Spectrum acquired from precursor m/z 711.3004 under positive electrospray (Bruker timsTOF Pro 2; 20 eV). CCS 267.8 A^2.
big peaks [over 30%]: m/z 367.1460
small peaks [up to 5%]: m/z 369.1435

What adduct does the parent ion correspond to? [2M+Na]+. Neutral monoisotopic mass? 344.1558. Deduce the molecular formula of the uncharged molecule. C19H24N2O2S.
